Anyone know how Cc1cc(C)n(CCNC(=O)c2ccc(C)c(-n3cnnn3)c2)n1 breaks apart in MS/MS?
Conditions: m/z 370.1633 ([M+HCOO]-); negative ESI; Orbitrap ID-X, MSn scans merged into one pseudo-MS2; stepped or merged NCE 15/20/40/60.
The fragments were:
mass	44.998	65.014	95.061	131.062	186.067	200.083	296.152	324.158
I(rel)	11	17	100	30	9	28	42	72
annotation	-	-	C5H7N2-	-	-	-	-	C16H18N7O-
